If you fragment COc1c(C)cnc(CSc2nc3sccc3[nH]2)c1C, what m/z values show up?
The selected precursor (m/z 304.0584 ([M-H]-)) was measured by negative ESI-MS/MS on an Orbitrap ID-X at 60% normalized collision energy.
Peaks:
strong (>30%): 153.9656 126.9547 57.9750
medium (5-30%): 108.9859
weak (<5%): 193.9979 154.9734 121.9936 94.9832
